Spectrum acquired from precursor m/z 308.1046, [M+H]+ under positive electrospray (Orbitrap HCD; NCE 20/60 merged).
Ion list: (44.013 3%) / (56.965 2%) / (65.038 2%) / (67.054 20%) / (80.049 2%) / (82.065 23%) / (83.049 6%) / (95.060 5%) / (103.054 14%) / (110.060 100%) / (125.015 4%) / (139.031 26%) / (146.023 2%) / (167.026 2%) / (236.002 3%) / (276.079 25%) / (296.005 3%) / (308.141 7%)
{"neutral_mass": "307.0975", "precursor_ion": "C16H19ClNO3+", "diagnostic_ions": "125.015 = chlorobenzyl", "formula": "C16H18ClNO3", "groups": "amide; methoxy; benzene ring; furan; aryl chloride", "smiles": "c1coc(C(CNC(=O)CCc2cccc(Cl)c2)OC)c1"}
